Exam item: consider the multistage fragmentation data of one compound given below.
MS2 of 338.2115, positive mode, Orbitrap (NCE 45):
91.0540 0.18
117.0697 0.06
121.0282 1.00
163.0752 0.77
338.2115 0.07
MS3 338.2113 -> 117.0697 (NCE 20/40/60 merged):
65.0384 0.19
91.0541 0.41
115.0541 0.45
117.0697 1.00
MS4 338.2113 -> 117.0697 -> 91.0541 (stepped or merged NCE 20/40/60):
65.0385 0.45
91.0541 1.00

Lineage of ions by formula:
C22H28NO2+ -(C13H19NO2)-> C9H9+ -(C2H2)-> C7H7+
1. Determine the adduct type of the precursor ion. [M+H]+
2. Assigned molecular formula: C22H27NO2
3. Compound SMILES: CCCOc1ccc(C(=O)N2CCC(Cc3ccccc3)CC2)cc1
4. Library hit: 4-benzyl-1-(4-propoxybenzoyl)piperidine
